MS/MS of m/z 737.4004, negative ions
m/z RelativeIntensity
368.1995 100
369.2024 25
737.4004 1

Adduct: [2M-H]-
Formula: C21H27N3O3
Precursor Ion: C42H53N6O6-
Fragments: 368.1995 C21H26N3O3-
Instrument: Bruker timsTOF Pro 2
Collision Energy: 20 eV
Ccs: 279.7
